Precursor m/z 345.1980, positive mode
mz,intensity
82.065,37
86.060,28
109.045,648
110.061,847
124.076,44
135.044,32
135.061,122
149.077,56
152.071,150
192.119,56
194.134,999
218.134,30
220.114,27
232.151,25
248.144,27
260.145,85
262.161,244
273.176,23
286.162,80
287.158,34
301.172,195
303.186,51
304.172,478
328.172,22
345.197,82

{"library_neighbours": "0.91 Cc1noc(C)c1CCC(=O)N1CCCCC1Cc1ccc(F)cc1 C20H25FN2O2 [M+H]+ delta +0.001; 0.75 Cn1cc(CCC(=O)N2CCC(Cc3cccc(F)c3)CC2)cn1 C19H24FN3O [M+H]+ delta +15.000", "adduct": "[M+H]+", "neutral_mass": "344.1900", "formula": "C20H25FN2O2", "fragments": "301.172 C18H22FN2O+; 194.134 C12H17FN+; 192.119 C12H15FN+; 152.071 C8H10NO2+; 149.077 C10H10F+; 135.061 C9H8F+; 110.061 C6H8NO+; 109.045 C7H6F+", "diagnostic_ions": "109.045 = fluorobenzyl", "smiles": "Cc1noc(C)c1CCC(=O)N1CCC(Cc2ccc(F)cc2)CC1", "instrument": "Bruker timsTOF Pro 2", "collision_energy": "40 eV", "ccs": "175.4"}
